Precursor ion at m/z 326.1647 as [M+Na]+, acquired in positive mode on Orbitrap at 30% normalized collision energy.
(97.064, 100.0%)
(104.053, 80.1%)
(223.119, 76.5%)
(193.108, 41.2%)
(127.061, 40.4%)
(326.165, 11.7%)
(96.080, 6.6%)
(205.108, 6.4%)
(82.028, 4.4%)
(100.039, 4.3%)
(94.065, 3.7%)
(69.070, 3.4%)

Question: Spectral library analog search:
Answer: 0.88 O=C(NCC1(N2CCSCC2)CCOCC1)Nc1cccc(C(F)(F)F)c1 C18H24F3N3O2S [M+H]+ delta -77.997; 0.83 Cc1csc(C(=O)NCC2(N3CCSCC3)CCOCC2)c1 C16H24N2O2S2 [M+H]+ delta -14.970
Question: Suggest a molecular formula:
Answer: C17H25N3S
